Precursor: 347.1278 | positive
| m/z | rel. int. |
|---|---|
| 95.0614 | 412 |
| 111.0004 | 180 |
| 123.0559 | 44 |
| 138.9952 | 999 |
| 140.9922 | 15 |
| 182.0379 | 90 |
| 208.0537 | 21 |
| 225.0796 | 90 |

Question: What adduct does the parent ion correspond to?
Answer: [M+H]+
Question: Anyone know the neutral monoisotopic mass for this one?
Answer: 346.1197
Question: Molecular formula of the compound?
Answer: C17H19ClN4O2
Question: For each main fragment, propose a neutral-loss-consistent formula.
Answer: 138.9952 C7H4ClO+; 111.0004 C6H4Cl+; 95.0614 C5H7N2+
Question: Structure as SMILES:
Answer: O=C(Cc1cnn(C)c1)N1CCN(C(=O)c2cccc(Cl)c2)CC1
Question: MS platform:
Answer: Bruker timsTOF Pro 2
Question: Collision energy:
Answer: 40 eV
Question: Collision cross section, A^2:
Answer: 173.7
